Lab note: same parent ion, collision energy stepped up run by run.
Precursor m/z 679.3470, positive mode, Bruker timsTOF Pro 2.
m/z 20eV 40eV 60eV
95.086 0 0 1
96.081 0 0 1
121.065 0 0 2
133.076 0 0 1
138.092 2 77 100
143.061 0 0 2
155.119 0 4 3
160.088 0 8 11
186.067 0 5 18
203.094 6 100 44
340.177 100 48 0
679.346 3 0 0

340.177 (C18H22N5O2+) rules the low-energy spectrum, and 138.092 (C8H12NO+) rules the high-energy one.
{"adduct": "[2M+H]+", "formula": "C18H21N5O2", "smiles": "c1(NC(=O)NC23CCCCC2NC(=O)C3)cnn(-c2ccccc2)c1"}
